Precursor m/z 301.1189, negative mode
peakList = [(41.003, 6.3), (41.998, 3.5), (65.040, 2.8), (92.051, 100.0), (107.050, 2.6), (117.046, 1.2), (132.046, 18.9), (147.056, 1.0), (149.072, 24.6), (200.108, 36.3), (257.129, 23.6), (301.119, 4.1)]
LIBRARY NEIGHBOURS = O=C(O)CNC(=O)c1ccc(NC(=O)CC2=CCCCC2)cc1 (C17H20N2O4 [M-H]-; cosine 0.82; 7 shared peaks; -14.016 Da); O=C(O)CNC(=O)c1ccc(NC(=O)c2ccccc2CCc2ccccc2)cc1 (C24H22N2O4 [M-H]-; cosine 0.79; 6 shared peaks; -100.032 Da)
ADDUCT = [M-H]-
CANDIDATE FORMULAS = C16H18N2O4 (-1.6 ppm), C9H18N8O2S (-3.9 ppm), C16H21ClF2O (+4.2 ppm); 19 CHNOPSFCl formulas within 5 ppm
FORMULA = C16H18N2O4
FRAGMENTS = 200.108 C13H14NO-, 149.072 C8H9N2O-, 92.051 C6H6N-
DIAGNOSTIC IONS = 41.998 = cyanate
SMILES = C1=CCCC1CC(=O)Nc1ccc(C(=O)NCC(=O)O)cc1
INSTRUMENT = Orbitrap ID-X, MSn scans merged into one pseudo-MS2
COLLISION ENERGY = NCE 20/30/40/60 merged
